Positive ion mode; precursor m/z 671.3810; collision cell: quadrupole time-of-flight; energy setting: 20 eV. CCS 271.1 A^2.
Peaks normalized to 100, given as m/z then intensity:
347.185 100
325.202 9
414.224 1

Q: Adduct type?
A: [2M+Na]+
Q: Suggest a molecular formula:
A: C19H24N4O
Q: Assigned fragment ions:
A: 347.185 C19H24N4NaO+
